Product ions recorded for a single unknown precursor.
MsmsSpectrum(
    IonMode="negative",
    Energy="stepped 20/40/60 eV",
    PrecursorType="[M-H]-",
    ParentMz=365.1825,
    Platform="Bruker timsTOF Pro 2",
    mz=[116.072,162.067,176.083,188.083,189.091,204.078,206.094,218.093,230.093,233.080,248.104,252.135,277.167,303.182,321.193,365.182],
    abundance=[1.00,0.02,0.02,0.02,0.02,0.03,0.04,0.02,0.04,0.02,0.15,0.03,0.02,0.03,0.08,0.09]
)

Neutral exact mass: 366.1903. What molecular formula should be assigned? C17H26N4O5. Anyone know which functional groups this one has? carboxylic acid; amide; aniline nitrogen; morpholine; pyrimidine. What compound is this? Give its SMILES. CCCN(CC(=O)O)C(=O)CCc1c(C)nc(N2CCOCC2)[nH]c1=O.
